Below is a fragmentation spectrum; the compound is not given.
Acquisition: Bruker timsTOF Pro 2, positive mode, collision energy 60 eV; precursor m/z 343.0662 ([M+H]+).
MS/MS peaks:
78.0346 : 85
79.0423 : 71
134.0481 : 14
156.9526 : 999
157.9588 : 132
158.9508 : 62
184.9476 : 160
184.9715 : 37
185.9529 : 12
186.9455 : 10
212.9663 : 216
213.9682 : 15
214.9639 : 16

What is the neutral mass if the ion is [M+H]+? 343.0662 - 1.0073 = 342.0589 Da.
Elemental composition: C14H19BrN2O3, +3.0 ppm, RDBE 6.
Assign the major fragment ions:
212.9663 C7H6BrN2O+, loss of C7H14O2
184.9476 C6H4BrNO+, loss of C8H16NO2
156.9526 C5H4BrN+, loss of C9H16NO3
79.0423 C5H5N+, loss of C9H15BrNO3
78.0346 C5H4N+, loss of C9H16BrNO3
Substructure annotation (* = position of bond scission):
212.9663 *CN(*)C(=O)c1ccncc1Br
184.9476 *C(=O)c1ccncc1Br
156.9526 *c1ccncc1Br
79.0423 *c1ccncc1*
Solution: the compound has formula C14H19BrN2O3 and SMILES CCOC(=O)CN(C(=O)c1ccncc1Br)C(C)(C)C.
